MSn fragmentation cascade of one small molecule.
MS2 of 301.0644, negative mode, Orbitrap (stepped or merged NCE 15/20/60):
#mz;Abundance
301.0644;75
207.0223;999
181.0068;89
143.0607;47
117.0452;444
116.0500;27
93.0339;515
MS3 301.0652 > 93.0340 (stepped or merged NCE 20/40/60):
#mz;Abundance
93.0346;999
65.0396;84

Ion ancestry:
C15H13N2O3S- -(C9H8N2O2S)-> C6H5O-
Which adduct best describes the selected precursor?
[M-H]-
Determine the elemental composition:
C15H14N2O3S
What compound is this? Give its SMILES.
O=S(=O)(CCOc1ccccc1)c1nc2ccccc2[nH]1
